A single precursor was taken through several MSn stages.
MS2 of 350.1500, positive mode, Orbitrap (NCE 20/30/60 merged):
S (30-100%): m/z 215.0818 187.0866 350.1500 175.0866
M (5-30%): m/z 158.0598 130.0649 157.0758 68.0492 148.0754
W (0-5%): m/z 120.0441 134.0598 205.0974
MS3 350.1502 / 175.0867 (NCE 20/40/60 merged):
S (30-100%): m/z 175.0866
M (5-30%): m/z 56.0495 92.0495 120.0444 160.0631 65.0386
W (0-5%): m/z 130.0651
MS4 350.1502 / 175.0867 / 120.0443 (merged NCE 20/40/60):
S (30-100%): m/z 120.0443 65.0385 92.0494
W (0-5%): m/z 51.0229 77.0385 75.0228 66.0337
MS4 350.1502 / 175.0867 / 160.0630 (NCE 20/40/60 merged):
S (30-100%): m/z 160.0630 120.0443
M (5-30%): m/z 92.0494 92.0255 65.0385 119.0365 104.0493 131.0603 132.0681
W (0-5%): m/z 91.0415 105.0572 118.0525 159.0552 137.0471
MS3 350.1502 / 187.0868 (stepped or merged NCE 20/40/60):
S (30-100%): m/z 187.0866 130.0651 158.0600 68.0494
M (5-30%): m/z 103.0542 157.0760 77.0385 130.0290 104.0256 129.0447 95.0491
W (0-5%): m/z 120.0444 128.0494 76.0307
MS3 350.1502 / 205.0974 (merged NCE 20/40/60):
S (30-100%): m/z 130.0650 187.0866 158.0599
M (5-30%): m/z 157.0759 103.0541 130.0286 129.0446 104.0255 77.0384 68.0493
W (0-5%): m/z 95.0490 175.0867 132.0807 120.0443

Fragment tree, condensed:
C20H20N3O3+, minus C10H9NO2 gives C10H11N2O+, minus C3H5N gives C7H6NO+
C20H20N3O3+, minus C10H9NO2 gives C10H11N2O+, minus CH3 gives C9H8N2O+
C20H20N3O3+, minus C9H9NO2 gives C11H11N2O+
Q: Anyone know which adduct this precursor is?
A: [M+H]+
Q: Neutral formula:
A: C20H19N3O3
Q: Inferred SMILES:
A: CCc1nc(OCC(=O)Nc2cccc(C(C)=O)c2)c2ccccc2n1
